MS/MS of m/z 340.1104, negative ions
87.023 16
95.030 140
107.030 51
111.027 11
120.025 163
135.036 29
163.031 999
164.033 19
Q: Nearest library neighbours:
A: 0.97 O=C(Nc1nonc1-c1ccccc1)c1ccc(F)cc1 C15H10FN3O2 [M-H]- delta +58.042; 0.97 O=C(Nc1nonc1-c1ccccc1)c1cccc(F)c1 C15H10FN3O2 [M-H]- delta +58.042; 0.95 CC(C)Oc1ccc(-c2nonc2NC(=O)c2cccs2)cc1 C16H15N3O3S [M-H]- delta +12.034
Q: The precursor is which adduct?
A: [M-H]-
Q: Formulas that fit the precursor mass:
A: C18H16FN3O3 (+0.3 ppm), C10H17F6N3O3 (+0.8 ppm), C14H25Cl2NO4 (+4.7 ppm); 64 CHNOPSFCl formulas within 10 ppm
Q: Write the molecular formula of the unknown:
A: C18H16FN3O3
Q: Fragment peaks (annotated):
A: 120.025 C7H3FN-; 107.030 C7H4F-; 95.030 C6H4F-
Q: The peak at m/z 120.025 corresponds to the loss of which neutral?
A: C11H12N2O3
Q: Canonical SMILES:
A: N(C(=O)c1ccc(F)cc1)c1nonc1-c1ccc(OC(C)C)cc1
Q: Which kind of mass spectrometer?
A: Bruker timsTOF Pro 2
Q: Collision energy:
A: 60 eV
Q: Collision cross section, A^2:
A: 259.5
